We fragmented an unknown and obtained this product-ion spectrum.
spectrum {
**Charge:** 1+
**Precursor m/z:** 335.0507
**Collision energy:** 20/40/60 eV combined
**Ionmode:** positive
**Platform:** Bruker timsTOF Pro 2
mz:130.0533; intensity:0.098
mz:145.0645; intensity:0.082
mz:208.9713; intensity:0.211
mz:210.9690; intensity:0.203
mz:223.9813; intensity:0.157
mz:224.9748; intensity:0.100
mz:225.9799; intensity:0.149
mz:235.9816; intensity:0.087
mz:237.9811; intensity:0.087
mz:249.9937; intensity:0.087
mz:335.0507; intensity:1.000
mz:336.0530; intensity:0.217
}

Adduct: [M+H]+
Formula: C14H15BrN4O
Name: 1-(7-bromo-1,5-naphthyridin-4-yl)piperidine-3-carboxamide
Smiles: c12cc(Br)cnc1c(N1CCCC(C(N)=O)C1)ccn2
